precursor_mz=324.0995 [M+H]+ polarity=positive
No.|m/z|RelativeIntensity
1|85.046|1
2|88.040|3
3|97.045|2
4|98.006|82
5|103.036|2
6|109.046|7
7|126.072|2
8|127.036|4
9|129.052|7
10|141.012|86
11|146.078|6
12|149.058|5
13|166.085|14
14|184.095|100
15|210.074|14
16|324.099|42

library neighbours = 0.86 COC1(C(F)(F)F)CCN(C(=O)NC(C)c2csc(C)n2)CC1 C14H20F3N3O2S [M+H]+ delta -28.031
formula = C12H16F3N3O2S
precursor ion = C12H17F3N3O2S+
fragments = 184.095 C7H13F3NO+, 166.085 C7H11F3N+, 149.058 C7H8F3+, 146.078 C7H10F2N+, 141.012 C5H5N2OS+, 129.052 C7H7F2+, 127.036 C4H6F3O+, 109.046 C4H7F2O+
groups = alcohol; urea; thiazole; trifluoromethyl
smiles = O=C(NCc1nccs1)N1CCCC(O)(C(F)(F)F)CC1
instrument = Bruker timsTOF Pro 2
collision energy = 20/40/60 eV combined
ccs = 167.0
